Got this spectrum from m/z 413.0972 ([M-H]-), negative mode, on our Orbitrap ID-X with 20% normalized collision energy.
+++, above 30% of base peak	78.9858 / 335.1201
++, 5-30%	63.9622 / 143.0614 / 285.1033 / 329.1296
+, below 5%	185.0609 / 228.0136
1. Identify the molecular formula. C21H19FN2O4S
2. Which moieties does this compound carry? amide, aniline nitrogen, sulfonamide, benzene ring, aryl fluoride
3. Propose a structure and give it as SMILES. CS(=O)(=O)N(CC(=O)Nc1ccc(Oc2ccccc2)cc1)c1ccccc1F
